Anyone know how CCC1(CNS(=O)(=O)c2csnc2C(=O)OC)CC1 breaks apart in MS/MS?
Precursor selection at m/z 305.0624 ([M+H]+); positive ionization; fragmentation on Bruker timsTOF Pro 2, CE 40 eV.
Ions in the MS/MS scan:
{205.958, 100.0}[C5H4NO4S2+]  {190.959, 47.2}[C4H3N2O3S2+]  {84.082, 46.8}[C5H10N+]  {175.948, 28.8}[C4H2NO3S2+]  {83.088, 9.8}  {141.996, 8.6}[C5H4NO2S+]  {98.097, 5.8}[C6H12N+]  {70.068, 3.2}  {172.946, 3.0}  {172.951, 2.2}  {126.997, 2.0}
Ion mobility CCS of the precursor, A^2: 229.6
